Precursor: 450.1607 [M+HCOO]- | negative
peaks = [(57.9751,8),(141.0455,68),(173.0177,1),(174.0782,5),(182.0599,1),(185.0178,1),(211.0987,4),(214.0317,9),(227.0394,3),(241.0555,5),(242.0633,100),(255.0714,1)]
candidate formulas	C22H23N5OS (+0.4 ppm), C13H29ClFN5O4S (+3.0 ppm), C15H26F3NO8 (+3.6 ppm), C19H21F6N3 (-3.6 ppm); 59 CHNOPSFCl formulas within 5 ppm
formula	C22H23N5OS
fragments	241.0555 C12H9N4S-, 227.0394 C11H7N4S-, 214.0317 C10H6N4S-, 211.0987 C12H11N4-, 57.9751 CNS-
groups	amide; thioether; benzene ring; indole
smiles	c1(SCC(=O)NCCc2ccccc2)nnc(-c2c[nH]c3ccccc23)n1CC
instrument	Orbitrap ID-X
collision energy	NCE 60%
